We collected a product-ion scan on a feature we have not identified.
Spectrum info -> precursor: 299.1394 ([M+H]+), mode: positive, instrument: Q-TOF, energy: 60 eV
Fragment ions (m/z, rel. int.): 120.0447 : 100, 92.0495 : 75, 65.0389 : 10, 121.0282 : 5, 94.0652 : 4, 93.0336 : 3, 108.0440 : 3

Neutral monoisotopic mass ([M+H]+): 299.1394 - 1.0073 = 298.1321 Da
33 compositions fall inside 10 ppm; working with C17H18N2O3 (+1.3 ppm; RDBE 10).
Interpreting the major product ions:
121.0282 C7H5O2+, loss of C10H14N2O
120.0447 C7H6NO+, loss of C10H13NO2
108.0440 C6H6NO+, loss of C11H13NO2
94.0652 C6H8N+, loss of C11H11NO3
93.0336 C6H5O+, loss of C11H14N2O2
92.0495 C6H6N+, loss of C11H13NO3
65.0389 C5H5+, loss of C12H14N2O3
All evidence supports C17H18N2O3 with the connectivity c1cc(NC(=O)c2ccc(NC(C)=O)cc2)ccc1OCC.
